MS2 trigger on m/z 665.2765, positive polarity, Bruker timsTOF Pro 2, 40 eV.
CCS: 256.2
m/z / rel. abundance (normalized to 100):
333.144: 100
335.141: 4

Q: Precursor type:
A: [2M+H]+
Q: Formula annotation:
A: C18H21FN2OS
Q: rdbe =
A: 9
